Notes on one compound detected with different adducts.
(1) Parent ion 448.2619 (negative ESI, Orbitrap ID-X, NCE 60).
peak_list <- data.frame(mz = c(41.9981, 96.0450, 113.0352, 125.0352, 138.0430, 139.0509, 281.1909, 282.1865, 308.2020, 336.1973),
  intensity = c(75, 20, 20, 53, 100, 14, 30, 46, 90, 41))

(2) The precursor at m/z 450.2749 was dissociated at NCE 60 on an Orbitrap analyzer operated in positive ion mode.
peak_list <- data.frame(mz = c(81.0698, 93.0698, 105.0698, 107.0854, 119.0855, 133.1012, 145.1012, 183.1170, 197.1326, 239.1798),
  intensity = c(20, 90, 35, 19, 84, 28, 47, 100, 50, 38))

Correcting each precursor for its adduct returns 449.2692 from 448.2619 as [M-H]-, 449.2676 from 450.2749 as [M+H]+.
- Best-fit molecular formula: C27H35N3O3
- Formula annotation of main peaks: from the [M-H]- precursor, 308.2020 C21H26NO-, 282.1865 C19H24NO-, 138.0430 C6H6N2O2-, 125.0352 C5H5N2O2-, 41.9981 CNO-
- Structure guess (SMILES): Cc1ccc(C23CC4CC(CC(C(=O)N5CCC6(CC5)NC(=O)N(C)C6=O)(C4)C2)C3)cc1C
